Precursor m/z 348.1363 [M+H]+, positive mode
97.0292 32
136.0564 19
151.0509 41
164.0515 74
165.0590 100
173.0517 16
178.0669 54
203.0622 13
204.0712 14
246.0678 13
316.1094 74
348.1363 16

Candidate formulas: C11H26ClN3O5S (+2.5 ppm), C17H18FN3O4 (+2.6 ppm), C13H17N9OS (+3.9 ppm), C12H19ClFN7O2 (+5.0 ppm), C12H24F3N3OS2 (-6.5 ppm); 74 CHNOPSFCl formulas within 10 ppm. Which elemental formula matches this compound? C17H18FN3O4. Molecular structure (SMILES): COC1(c2nnc(COc3ccc4[nH]c(C)cc4c3F)o2)CCOC1. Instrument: Bruker timsTOF Pro 2. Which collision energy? stepped 20/40/60 eV. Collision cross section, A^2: 180.1.
